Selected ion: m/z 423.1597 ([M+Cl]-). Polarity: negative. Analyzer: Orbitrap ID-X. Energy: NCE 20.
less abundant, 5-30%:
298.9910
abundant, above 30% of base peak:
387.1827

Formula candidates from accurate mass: C23H24N4O2 (+1.0 ppm), C16H34Cl2N2O4 (+1.9 ppm), C11H28N6O9 (-3.8 ppm); 47 CHNOPSFCl formulas within 5 ppm. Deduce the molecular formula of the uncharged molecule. C23H24N4O2. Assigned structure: c1(C)ccc(Cc2ccccn2)cc1NC(=O)c1cncc(N2CCOCC2)c1.
